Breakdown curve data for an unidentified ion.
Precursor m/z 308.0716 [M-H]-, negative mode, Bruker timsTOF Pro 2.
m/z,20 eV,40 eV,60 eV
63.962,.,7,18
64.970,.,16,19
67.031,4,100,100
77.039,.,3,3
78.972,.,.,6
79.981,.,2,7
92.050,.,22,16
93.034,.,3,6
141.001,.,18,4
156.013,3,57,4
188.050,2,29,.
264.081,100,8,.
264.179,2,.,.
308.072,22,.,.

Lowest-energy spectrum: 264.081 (C12H14N3O2S-) on top. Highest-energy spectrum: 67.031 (C3H3N2-) on top.
{"fragments": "264.081 C12H14N3O2S-; 188.050 C6H10N3O2S-; 156.013 C6H6NO2S-; 141.001 C6H5O2S-; 92.050 C6H6N-; 67.031 C3H3N2-; 64.970 HO2S-; 63.962 O2S-", "formula": "C13H15N3O4S", "smiles": "O=C(O)c1cccc(S(=O)(=O)NCCCn2cccn2)c1"}
